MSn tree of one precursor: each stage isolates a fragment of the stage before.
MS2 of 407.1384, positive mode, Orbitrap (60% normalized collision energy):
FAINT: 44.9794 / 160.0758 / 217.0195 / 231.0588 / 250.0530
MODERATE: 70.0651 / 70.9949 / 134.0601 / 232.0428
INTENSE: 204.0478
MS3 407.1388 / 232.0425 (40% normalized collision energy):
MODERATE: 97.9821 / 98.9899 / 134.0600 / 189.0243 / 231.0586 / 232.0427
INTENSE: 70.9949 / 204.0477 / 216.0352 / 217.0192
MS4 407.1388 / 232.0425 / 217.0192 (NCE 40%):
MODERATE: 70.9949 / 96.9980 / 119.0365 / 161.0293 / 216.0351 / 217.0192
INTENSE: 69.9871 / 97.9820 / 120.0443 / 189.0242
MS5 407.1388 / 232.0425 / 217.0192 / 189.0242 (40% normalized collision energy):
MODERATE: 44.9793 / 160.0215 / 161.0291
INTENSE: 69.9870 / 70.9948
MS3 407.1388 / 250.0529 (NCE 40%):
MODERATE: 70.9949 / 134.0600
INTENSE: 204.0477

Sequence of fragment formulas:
C18H23N4O5S+, minus C6H13N3O3 gives C12H10NO2S+, minus CH3 gives C11H7NO2S+, minus CO gives C10H7NOS+
- Precursor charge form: [M+H]+
- What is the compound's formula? C18H22N4O5S
- Which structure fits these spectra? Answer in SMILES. c1(CC(=O)NC(CCCNC(N)=O)C(=O)O)csc(-c2ccccc2OC)n1
